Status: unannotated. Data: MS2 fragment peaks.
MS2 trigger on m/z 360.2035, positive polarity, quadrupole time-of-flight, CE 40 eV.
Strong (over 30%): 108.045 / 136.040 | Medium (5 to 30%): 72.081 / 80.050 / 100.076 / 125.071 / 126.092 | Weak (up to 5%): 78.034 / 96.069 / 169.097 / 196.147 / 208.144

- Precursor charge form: [M+H]+
- Predicted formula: C18H25N5O3
- Molecular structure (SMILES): CCN1CCOC(CNC(=O)Cn2ccccc2=O)C1c1ccnn1C
